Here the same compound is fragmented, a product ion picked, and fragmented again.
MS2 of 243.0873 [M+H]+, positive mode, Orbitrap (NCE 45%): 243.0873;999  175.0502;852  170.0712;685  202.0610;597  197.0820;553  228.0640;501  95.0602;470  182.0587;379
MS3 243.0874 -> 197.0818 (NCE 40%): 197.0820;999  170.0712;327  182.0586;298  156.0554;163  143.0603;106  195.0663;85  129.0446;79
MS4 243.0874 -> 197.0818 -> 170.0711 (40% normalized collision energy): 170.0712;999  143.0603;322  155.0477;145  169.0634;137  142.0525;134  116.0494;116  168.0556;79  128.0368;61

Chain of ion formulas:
C12H11N4O2+ -(CH2O2)-> C11H9N4+ -(CHN)-> C10H8N3+
1. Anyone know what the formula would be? C12H10N4O2
2. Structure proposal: n12ccc(C(=O)O)cc1nc(-c1cnn(C)c1)c2
3. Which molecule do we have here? 2-(1-methyl-1H-pyrazol-4-yl)imidazo[1,2-a]pyridine-7-carboxylic acid
